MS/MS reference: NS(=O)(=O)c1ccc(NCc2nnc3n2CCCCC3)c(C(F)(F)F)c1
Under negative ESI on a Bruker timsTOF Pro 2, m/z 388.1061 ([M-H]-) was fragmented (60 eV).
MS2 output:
{"msms": {"63.9606": [14, "O2S-"], "93.0458": [16, "C5H5N2-"], "154.0392": 28, "169.0487": 13, "187.0486": 100, "268.1112": 15, "269.1159": 14, "269.1227": 26}}
CCS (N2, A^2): 202.4
